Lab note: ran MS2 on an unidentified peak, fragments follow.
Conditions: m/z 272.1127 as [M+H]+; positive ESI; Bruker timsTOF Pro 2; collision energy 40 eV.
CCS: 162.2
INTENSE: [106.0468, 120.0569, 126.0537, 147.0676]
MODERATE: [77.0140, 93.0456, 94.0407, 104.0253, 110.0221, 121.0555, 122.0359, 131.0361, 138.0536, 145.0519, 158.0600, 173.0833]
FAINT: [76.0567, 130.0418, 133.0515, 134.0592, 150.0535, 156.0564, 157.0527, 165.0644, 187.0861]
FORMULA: C11H12F3N5
SMILES: N#Cc1cnc(N2CCN(CC(F)(F)F)CC2)cn1
NAME: 5-[4-(2,2,2-trifluoroethyl)piperazin-1-yl]pyrazine-2-carbonitrile
